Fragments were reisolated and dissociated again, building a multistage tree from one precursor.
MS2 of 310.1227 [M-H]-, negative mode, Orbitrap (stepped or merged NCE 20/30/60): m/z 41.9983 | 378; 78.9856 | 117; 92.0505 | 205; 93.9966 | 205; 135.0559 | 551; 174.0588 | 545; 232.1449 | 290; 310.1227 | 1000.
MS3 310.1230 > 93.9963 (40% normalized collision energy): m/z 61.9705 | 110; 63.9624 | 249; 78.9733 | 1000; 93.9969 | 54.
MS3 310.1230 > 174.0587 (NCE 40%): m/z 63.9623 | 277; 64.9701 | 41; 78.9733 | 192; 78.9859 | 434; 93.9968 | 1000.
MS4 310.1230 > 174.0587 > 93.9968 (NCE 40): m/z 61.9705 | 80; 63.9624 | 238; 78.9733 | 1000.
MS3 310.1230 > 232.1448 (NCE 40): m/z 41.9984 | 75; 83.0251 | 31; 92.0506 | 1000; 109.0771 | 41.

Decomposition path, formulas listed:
C14H20N3O3S- -(C13H16N2O)-> CH4NO2S-
C14H20N3O3S- -(C7H8N2O)-> C7H12NO2S- -(C6H8)-> CH4NO2S-
C14H20N3O3S- -(CH2O2S)-> C13H18N3O-
Which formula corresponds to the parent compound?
C14H21N3O3S
Proposed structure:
Cc1ncccc1C(=O)NCC1CCN(S(C)(=O)=O)CC1
